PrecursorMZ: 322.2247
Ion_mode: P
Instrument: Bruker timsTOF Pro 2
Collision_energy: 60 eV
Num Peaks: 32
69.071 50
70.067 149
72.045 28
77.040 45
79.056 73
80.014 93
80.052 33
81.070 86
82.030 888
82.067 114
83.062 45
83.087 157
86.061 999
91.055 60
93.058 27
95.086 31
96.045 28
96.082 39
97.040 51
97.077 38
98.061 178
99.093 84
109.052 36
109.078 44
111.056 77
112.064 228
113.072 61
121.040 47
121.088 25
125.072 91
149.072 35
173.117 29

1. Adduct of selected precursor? [M+H]+
2. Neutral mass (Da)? 321.2165
3. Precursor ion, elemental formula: C16H28N5O2+
4. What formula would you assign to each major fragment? 86.061 C4H8NO+, 83.087 C6H11+, 82.067 C5H8N+, 81.070 C6H9+, 70.067 C4H8N+
5. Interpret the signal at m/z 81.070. C6H9+
6. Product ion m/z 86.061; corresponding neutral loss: C12H20N4O
7. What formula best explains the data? C16H27N5O2
8. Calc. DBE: 6
9. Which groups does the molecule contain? amide
10. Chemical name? N-(1-cyclobutylpentyl)-1-[(dimethylcarbamoyl)methyl]-1H-1,2,3-triazole-4-carboxamide
11. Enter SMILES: CCCCC(NC(=O)c1cn(CC(=O)N(C)C)nn1)C1CCC1
